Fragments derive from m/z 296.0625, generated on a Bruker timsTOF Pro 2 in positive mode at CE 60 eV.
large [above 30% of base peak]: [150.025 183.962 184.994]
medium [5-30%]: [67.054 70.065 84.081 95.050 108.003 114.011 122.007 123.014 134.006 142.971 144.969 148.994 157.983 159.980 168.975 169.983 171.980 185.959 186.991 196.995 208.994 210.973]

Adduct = [M+H]+
Neutral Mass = 295.0546
Formula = C13H14ClN3OS
Fragments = 196.995 C8H6ClN2S+; 184.994 C7H6ClN2S+; 169.983 C7H5ClNS+; 150.025 C7H6N2S+; 134.006 C7H4NS+; 95.050 C6H7O+; 84.081 C5H10N+; 67.054 C5H7+
Smiles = C1(CNc2nc3cc(Cl)ccc3s2)CCCC(=O)N1
